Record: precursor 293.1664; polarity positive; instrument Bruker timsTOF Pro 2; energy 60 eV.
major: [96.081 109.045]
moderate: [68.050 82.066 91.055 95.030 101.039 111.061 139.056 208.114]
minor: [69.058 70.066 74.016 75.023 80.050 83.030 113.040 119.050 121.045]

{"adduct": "[M+H]+", "neutral_mass": "292.1587", "precursor_ion": "C16H22FN2O2+", "fragments": "139.056 C8H8FO+, 111.061 C7H8F+, 109.045 C7H6F+, 101.039 C8H5+, 96.081 C6H10N+, 95.030 C6H4F+, 91.055 C7H7+, 82.066 C5H8N+", "diagnostic_ions": "109.045 = fluorobenzyl", "formula": "C16H21FN2O2", "rdbe": "7", "groups": "amide, tertiary amine, benzene ring, pyrrolidine, aryl fluoride", "smiles": "O=C(NC1CC1)C1CCCN1CCOc1cccc(F)c1", "name": "N-cyclopropyl-1-[2-(3-fluorophenoxy)ethyl]pyrrolidine-2-carboxamide"}
